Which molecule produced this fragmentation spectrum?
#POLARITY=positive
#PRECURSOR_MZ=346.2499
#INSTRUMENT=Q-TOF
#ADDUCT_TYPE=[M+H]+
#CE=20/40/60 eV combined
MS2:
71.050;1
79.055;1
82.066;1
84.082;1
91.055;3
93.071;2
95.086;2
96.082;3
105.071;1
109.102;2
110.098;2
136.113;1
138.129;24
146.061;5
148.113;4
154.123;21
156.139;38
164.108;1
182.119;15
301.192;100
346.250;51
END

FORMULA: C20H31N3O2
GROUPS: tertiary amine; urea; benzene ring; piperidine
SMILES: CN(C)Cc1ccc(CNC(=O)N2CCC(C3CCCO3)CC2)cc1
